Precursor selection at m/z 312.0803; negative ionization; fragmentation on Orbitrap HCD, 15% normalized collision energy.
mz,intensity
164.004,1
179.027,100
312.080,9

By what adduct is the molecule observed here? [M-H]-. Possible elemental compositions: C8H19N5O4S2 (-0.9 ppm), C9H12FN9OS (+2.0 ppm), C16H15N3O2S (-2.9 ppm); 27 CHNOPSFCl formulas within 5 ppm. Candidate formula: C16H15N3O2S. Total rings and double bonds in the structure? 11. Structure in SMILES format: COc1ccc2nc(NC(=O)Nc3cccc(C)c3)sc2c1.
